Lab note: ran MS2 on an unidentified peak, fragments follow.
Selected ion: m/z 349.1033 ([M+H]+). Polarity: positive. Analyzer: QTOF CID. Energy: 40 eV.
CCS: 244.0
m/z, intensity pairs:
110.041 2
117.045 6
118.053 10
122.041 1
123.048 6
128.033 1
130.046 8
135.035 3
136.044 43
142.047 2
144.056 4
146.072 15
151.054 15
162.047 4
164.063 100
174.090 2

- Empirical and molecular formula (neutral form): C15H11F3N6O
- Substructures: amide; aniline nitrogen; benzene ring; aryl fluoride
- Structure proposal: O=C(CNc1cc(-n2cnnn2)ccc1F)Nc1cc(F)ccc1F
